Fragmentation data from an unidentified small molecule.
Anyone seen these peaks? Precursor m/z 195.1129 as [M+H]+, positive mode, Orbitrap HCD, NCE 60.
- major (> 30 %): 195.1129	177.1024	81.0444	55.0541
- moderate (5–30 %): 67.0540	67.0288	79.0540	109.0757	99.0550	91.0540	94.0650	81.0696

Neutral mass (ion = [M+H]+): 195.1129 - 1.0073 = 194.1056 Da.
Filtering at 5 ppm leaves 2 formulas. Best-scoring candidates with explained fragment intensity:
C10H14N2O2 +0.5 ppm, 100%
C5H15ClN6 +4.9 ppm, 15%
The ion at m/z 177.1024 discriminates the candidates: C10H14N2O2 gives C10H13N2O+, while C5H15ClN6 offers no subformula.
Of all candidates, C10H14N2O2 explains the product ions best (+0.5 ppm, RDBE 5).
Taking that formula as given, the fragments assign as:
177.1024 C10H13N2O+, loss of water (H2O)
109.0757 C6H9N2+, loss of C4H6O2
99.0550 C4H7N2O+, loss of C6H8O
81.0444 C4H5N2+, loss of C6H10O2
67.0540 C5H7+, loss of C5H8N2O2
67.0288 C3H3N2+, loss of C7H12O2
55.0541 C4H7+, loss of C6H8N2O2
Substructure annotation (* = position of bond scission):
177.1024 *C(=O)c1cc(C2CCCCC2)[nH]n1
67.0540 *CCCCC*
67.0288 *c1cc(*)[nH]n1
Verdict: O=C(O)c1cc(C2CCCCC2)[nH]n1 (formula C10H14N2O2).
